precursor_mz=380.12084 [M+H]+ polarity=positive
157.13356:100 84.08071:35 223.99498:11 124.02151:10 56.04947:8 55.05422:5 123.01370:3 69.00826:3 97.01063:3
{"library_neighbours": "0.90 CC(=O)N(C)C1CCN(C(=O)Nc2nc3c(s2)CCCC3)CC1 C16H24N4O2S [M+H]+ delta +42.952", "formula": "C16H21N5O2S2", "precursor_ion": "C16H22N5O2S2+", "fragments": "223.99498 C8H6N3OS2+, 157.13356 C8H17N2O+, 84.08071 C5H10N+", "diagnostic_ions": "84.08071 = tetrahydropyridinium (piperidine type)", "smiles": "CC(=O)N(C)C1CCN(C(=O)Nc2nc(-c3sccc3C)ns2)CC1", "instrument": "Orbitrap ID-X", "collision_energy": "merged NCE 15/20/60"}
